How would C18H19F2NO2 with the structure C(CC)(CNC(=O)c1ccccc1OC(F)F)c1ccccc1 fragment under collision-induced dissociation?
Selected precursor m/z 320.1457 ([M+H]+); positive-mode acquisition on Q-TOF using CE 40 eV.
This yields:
91.054 [100]
121.029 [37]
123.025 [5]
171.025 [4]
CCS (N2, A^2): 170.0
